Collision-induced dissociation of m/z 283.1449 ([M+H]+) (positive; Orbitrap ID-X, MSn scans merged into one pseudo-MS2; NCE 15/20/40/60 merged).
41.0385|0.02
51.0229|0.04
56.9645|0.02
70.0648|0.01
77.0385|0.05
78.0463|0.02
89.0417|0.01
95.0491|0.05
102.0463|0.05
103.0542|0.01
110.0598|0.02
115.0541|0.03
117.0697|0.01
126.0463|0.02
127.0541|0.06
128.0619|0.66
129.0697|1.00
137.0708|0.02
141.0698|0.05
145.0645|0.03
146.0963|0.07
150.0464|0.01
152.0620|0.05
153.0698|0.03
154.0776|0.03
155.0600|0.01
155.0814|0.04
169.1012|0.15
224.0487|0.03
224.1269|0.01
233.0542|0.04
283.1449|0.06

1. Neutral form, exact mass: 282.1368
2. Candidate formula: C17H18N2O2
3. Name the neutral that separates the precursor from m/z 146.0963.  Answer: C7H7NO2
4. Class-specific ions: 77.0385 = phenyl
5. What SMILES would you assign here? O=C(NC1C2Cc3ccccc3C21)C1CC(C2CC2)=NO1
